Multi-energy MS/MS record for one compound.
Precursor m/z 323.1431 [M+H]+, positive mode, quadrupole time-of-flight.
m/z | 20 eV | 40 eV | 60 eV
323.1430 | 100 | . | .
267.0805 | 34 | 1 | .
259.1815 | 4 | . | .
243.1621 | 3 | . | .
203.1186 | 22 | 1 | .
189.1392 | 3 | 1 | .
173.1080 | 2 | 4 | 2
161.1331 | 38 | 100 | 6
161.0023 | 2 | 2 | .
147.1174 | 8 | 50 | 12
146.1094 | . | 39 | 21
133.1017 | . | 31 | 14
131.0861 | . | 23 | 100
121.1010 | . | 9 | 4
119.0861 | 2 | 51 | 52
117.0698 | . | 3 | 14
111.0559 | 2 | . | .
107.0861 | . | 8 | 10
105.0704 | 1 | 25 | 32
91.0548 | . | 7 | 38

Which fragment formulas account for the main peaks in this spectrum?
267.0805 C12H15N2O3S+; 161.1331 C12H17+; 147.1174 C11H15+; 146.1094 C11H14+; 105.0704 C8H9+
What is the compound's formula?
C16H22N2O3S
Molecular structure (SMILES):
Cc1conc1NS(=O)(=O)c1c(C)cc(C(C)(C)C)cc1C
